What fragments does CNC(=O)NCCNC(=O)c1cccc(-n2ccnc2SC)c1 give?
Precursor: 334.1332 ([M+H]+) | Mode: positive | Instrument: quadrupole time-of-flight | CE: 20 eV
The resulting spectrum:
(334.134 78) "C15H20N5O2S+";(303.092 100) "C14H15N4O2S+";(277.113 55) "C13H17N4OS+";(260.086 42) "C13H14N3OS+";(217.044 50) "C11H9N2OS+"
CCS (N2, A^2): 184.5
